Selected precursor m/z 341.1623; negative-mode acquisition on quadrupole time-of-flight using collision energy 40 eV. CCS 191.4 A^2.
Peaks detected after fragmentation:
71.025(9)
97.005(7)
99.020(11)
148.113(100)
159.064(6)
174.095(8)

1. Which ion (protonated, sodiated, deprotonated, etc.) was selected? [M-H]-
2. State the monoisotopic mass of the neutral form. 342.1692
3. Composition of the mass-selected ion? C18H21N4O3-
4. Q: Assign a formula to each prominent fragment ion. 148.113 C10H14N-, 99.020 C3H3N2O2-, 97.005 C3HN2O2-, 71.025 C2H3N2O-
5. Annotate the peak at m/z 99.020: C3H3N2O2-
6. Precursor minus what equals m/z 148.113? C8H7N3O3
7. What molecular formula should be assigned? C18H22N4O3
8. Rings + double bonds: 10
9. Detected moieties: amide; benzene ring
10. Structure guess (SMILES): c1ccc(C)c(NC(=O)C(=O)NCc2nc(C3CC3)no2)c1C(C)C
11. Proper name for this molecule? N-[(3-cyclopropyl-1,2,4-oxadiazol-5-yl)methyl]-N'-[2-methyl-6-(propan-2-yl)phenyl]ethanediamide
